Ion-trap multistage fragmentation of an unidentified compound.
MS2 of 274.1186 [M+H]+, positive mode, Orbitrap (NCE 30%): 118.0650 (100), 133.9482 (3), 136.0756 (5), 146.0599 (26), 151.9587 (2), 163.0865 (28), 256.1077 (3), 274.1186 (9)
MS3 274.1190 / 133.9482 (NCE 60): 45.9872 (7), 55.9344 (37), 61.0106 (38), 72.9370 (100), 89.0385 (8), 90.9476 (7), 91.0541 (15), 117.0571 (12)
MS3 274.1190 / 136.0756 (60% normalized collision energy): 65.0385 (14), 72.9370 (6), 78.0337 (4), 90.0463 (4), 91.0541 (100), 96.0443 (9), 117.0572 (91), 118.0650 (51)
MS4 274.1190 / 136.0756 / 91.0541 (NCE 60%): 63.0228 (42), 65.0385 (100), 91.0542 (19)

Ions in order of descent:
C14H16N3O3+, minus C6H6N2O2 gives C8H10NO+, minus CH3NO gives C7H7+
1. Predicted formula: C14H15N3O3
2. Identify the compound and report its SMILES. O=C1CCC(NC(=O)C2CCc3cccnc32)C(=O)N1
